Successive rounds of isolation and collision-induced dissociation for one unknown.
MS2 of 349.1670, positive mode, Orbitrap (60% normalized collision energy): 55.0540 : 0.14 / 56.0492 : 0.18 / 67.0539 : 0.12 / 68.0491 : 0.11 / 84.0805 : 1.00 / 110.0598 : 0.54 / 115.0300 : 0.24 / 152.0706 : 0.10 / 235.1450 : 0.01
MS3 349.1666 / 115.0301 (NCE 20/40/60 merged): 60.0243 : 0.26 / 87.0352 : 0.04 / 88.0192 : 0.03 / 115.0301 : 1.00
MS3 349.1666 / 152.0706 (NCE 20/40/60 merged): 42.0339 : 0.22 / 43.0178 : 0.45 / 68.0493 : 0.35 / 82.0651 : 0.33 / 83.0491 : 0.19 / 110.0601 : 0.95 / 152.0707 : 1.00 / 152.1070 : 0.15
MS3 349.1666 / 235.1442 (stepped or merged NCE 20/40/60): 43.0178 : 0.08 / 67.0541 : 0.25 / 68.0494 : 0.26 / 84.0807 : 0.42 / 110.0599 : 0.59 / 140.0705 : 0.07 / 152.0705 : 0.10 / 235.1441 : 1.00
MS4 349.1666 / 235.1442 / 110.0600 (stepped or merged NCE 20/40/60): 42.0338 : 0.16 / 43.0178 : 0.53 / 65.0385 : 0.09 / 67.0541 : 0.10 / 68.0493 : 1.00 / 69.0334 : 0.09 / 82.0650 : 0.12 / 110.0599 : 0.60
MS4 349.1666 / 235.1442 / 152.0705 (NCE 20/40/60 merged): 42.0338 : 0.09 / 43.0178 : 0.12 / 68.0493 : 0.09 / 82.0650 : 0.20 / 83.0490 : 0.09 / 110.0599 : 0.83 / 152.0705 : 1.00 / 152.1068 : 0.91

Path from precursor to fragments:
C17H22FN4O3+, minus C13H18N2O2 gives C4H4FN2O+
C17H22FN4O3+, minus C9H12FN3O gives C8H10NO2+
C17H22FN4O3+, minus C4H3FN2O gives C13H19N2O2+, minus C7H11NO gives C6H8NO+
C17H22FN4O3+, minus C4H3FN2O gives C13H19N2O2+, minus C5H9N gives C8H10NO2+
{"adduct": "[M+H]+", "formula": "C17H21FN4O3", "smiles": "Cc1noc(C)c1CCC(=O)N1CCC(Oc2ncc(F)cn2)CC1"}
